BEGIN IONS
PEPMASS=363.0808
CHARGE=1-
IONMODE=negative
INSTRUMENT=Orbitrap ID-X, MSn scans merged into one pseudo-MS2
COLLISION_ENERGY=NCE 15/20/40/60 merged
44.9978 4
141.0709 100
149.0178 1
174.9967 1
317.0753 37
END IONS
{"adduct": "[M+HCOO]-", "formula": "C19H14N2OS", "precursor_ion": "C20H15N2O3S-", "neutral_losses": "CH2O2 (formic acid from the adduct) to 317.0753", "smiles": "O=C(Cc1cccc2ccccc12)Nc1ccc2scnc2c1"}
